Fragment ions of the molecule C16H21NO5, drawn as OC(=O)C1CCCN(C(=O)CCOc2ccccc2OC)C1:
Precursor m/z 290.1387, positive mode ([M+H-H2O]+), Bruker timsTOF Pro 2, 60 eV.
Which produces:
MINOR at m/z 115.055.
MODERATE at m/z 70.066 77.039 79.054 103.055.
MAJOR at m/z 105.070 133.065.
CCS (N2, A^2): 167.8
